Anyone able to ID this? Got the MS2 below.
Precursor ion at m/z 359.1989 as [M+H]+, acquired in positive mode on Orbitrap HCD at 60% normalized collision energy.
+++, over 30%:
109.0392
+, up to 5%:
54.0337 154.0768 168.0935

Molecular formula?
C18H23FN6O
SMILES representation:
CCc1ncnc(N2CCC3CN(C(=O)c4ccnn4C)CC3C2)c1F
